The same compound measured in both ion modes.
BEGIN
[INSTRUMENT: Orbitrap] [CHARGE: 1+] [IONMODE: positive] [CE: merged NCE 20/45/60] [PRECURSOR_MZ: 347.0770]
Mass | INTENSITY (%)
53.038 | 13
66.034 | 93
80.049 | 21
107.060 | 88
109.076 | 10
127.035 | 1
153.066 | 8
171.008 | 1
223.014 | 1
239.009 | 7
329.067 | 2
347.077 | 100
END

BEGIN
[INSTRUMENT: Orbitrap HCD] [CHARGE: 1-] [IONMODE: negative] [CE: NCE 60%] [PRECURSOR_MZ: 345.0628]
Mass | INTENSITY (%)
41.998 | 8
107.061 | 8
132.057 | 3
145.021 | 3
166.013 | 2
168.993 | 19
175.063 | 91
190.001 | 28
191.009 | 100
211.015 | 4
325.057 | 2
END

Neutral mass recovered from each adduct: 346.0697 from 347.0770 as [M+H]+, 346.0701 from 345.0628 as [M-H]-.
1. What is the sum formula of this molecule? C16H12F2N4OS
2. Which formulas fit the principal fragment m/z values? from the [M+H]+ precursor, 239.009 C10H5F2N2OS+, 109.076 C6H9N2+, 107.060 C6H7N2+
3. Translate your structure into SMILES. Cc1ncnc(C(=O)Nc2nc(-c3ccc(F)cc3F)cs2)c1C
4. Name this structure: N-[4-(2,4-Difluorophenyl)-1,3-thiazol-2-yl]-5,6-dimethylpyrimidine-4-carboxamide
